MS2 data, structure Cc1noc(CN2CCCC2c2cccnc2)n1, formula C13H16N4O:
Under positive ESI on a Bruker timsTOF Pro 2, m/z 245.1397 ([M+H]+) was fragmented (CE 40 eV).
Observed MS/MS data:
    68.050 = 63 "C4H6N+"
    69.045 = 21 "C3H5N2+"
    69.058 = 50 "C4H7N+"
    80.050 = 325 "C5H6N+"
    82.066 = 178 "C5H8N+"
    92.050 = 74 "C6H6N+"
    93.058 = 49 "C6H7N+"
    94.065 = 40 "C6H8N+"
    97.077 = 38
    106.066 = 49 "C7H8N+"
    109.077 = 30
    115.055 = 49 "C9H7+"
    117.058 = 646 "C8H7N+"
    119.073 = 48 "C8H9N+"
    120.081 = 20 "C8H10N+"
    130.066 = 999 "C9H8N+"
    132.081 = 758 "C9H10N+"
    138.103 = 24 "C7H12N3+"
    161.108 = 318 "C10H13N2+"
    166.098 = 39 "C8H12N3O+"
CCS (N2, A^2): 154.4
